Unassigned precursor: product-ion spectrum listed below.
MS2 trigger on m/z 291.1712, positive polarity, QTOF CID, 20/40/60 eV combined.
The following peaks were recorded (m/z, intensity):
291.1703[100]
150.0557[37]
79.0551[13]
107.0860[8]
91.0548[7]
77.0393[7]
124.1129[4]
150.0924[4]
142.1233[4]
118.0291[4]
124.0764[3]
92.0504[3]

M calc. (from [M+H]+): 291.1712 - 1.0073 = 290.1639 Da
Formula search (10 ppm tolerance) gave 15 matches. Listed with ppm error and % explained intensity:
C9H22N8OS +0.7 ppm, 39%
C16H22N2O3 +3.0 ppm, 82%
C10H23N6O2P +6.6 ppm, 57%
C9H19FN8O2 +8.4 ppm, 39%
C11H20F2N6O -9.5 ppm, 39%
The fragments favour C16H22N2O3 (+3.0 ppm; RDBE 7).
Going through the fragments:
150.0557 C8H8NO2+, loss of C8H15NO
107.0860 C8H11+, loss of C8H12N2O3
91.0548 C7H7+, loss of C9H16N2O3
79.0551 C6H7+, loss of C10H16N2O3
77.0393 C6H5+, loss of C10H18N2O3
Fragmentation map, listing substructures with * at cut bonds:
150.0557 *C(=O)Cc1ccc(OC)cn1
Match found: C16H22N2O3 / COc1ccc(CC(=O)N2CCC(O)CC23CCC3)nc1
